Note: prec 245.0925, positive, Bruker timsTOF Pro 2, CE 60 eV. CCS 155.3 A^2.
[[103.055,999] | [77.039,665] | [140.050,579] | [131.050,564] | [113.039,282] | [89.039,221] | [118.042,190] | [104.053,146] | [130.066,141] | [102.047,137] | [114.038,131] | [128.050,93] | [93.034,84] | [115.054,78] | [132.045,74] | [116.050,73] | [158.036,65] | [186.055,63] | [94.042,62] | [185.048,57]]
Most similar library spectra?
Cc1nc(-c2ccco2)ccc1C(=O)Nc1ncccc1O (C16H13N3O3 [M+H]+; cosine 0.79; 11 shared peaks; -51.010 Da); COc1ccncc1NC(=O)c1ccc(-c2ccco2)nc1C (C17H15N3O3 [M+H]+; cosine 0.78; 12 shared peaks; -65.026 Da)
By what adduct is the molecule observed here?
[M+H]+
What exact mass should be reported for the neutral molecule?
244.0848
What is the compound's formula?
C13H12N2O3
Which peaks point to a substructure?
77.039 = phenyl
Please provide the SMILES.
CNC(=O)c1cc(Oc2cccc(O)c2)ccn1
